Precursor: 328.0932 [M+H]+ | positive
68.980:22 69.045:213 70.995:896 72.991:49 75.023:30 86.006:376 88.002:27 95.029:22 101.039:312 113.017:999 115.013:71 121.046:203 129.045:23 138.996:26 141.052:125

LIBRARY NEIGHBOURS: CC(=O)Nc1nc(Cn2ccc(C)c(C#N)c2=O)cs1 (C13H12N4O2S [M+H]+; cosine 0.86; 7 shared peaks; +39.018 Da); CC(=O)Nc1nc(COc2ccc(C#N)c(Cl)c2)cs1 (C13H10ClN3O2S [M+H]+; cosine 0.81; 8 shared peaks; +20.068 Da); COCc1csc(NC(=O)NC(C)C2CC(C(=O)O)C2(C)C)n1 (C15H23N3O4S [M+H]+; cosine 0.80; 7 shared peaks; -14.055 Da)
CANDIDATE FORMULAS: C14H15F2N3O2S (+1.9 ppm), C19H18ClNS (+3.3 ppm), C11H19ClF5NS (+3.8 ppm), C10H22N3O3PS2 (+5.8 ppm); 68 CHNOPSFCl formulas within 10 ppm
FORMULA: C14H15F2N3O2S
SMILES: COCc1csc(NC(=O)NCCc2cc(F)ccc2F)n1
INSTRUMENT: Bruker timsTOF Pro 2
COLLISION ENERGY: 60 eV
CCS: 171.9
